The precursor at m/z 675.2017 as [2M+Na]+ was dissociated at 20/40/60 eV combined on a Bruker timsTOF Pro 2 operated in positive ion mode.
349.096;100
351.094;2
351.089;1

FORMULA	C18H15FN2O3
